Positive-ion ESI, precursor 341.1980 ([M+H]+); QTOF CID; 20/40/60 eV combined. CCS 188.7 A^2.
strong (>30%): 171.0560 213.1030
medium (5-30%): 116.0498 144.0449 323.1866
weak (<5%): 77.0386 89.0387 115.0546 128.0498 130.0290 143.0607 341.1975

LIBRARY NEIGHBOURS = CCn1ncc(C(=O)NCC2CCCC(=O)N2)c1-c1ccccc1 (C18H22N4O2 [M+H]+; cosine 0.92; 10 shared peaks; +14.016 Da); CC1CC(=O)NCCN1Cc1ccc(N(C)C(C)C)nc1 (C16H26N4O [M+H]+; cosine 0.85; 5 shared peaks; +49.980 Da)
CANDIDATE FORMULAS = C14H27F3N4S (-0.4 ppm), C19H24N4O2 (+2.3 ppm), C9H25FN10OS (-3.0 ppm), C16H30F2O3S (+6.9 ppm); 37 CHNOPSFCl formulas within 10 ppm
FORMULA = C19H24N4O2
FRAGMENTS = 323.1866 C19H23N4O+, 213.1030 C13H13N2O+, 171.0560 C10H7N2O+, 77.0386 C6H5+
GROUPS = amide, lactam, benzene ring, pyrazole
SMILES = CC(C)n1ncc(C(=O)NCC2CCCC(=O)N2)c1-c1ccccc1
